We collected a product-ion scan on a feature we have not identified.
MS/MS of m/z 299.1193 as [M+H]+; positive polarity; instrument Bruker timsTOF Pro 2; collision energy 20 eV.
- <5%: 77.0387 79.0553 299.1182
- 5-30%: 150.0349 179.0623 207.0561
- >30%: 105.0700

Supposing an [M+H]+ ion, M works out to 299.1193 - 1.0073 = 298.1120 Da.
Elemental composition C17H15FN2O2 (+0.9 ppm, RDBE 11), picked from 38 formulas within 10 ppm.
Working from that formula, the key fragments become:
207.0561 C10H8FN2O2+, loss of C7H8
179.0623 C9H8FN2O+, loss of C8H8O
150.0349 C8H5FNO+, loss of C9H11NO
105.0700 C8H9+, loss of C9H7FN2O2
Our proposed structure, Cc1ccccc1CNC(=O)COc1ccc(C#N)cc1F, matches the formula C17H15FN2O2.
